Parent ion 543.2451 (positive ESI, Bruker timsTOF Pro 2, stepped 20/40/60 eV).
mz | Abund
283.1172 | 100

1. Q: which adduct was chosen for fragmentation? [2M+Na]+
2. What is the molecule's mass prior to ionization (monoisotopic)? 260.1273
3. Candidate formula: C13H16N4O2
4. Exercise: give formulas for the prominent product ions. 283.1172 C13H16N4NaO2+
